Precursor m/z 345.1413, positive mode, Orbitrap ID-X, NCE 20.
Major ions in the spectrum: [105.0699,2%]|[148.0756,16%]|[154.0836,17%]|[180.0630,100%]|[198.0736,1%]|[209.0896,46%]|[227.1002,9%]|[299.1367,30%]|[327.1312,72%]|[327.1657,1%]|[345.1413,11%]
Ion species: [M+H]+
Precursor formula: C16H20F3N2O3+
The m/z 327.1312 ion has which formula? C16H18F3N2O2+
State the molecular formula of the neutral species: C16H19F3N2O3
Which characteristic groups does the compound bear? carboxylic acid, urea, benzene ring, piperidine, trifluoromethyl
Top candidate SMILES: O=C(O)C(CNC(=O)N1CCC(C(F)(F)F)CC1)c1ccccc1
